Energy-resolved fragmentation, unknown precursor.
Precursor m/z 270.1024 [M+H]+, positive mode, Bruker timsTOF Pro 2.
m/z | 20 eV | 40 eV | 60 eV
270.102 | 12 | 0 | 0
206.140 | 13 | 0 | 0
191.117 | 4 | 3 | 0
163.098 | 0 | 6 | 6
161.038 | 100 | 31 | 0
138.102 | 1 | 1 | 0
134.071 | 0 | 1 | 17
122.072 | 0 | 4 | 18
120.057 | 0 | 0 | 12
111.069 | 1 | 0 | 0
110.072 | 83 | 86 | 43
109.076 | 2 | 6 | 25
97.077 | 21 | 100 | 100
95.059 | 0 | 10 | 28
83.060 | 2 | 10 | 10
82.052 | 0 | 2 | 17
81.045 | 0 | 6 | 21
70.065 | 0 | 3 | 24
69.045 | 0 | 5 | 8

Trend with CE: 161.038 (C5H9N2O2S+) dominant early, 97.077 (C5H9N2+) dominant late.
Fragments	161.038 C5H9N2O2S+, 110.072 C5H8N3+, 97.077 C5H9N2+, 95.059 C5H7N2+, 83.060 C4H7N2+, 82.052 C4H6N2+, 81.045 C4H5N2+
Formula	C10H15N5O2S
Smiles	Cc1cnn(C)c1S(=O)(=O)N(C)c1cnn(C)c1
